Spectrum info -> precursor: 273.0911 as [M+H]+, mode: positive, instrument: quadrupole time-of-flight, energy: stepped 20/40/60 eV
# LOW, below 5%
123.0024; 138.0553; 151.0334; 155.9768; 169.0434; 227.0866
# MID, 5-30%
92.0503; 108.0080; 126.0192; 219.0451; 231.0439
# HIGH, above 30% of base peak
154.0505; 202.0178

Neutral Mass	272.0831
Candidate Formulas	C9H10F2N6O2 (+1.8 ppm), C11H16N2O4S (+2.7 ppm), C10H18ClFO5 (+4.2 ppm); 38 CHNOPSFCl formulas within 10 ppm
Formula	C11H16N2O4S
Fragments	231.0439 C8H11N2O4S+; 219.0451 C7H11N2O4S+; 202.0178 C7H8NO4S+; 108.0080 C5H2NO2+; 92.0503 C6H6N+
Groups	carboxylic acid; sulfonamide
Smiles	CCn1cc(S(=O)(=O)NCC2CC2)cc1C(=O)O
